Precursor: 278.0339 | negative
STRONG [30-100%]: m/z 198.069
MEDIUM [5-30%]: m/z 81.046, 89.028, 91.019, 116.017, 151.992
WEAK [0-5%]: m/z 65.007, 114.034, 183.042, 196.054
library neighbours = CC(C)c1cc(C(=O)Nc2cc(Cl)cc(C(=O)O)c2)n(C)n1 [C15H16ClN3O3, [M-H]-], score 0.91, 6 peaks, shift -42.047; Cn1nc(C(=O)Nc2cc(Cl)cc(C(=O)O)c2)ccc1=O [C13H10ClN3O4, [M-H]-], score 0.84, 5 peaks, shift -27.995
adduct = [M-H]-
formula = C12H10ClN3O3
fragments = 198.069 C11H8N3O-; 151.992 C7H3ClNO-; 91.019 C6H3O-; 89.028 C6H3N-; 81.046 C4H5N2-
smiles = c1(C(=O)O)cc(Cl)cc(NC(=O)c2ccnn2C)c1
instrument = Bruker timsTOF Pro 2
collision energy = 40 eV
ccs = 160.4
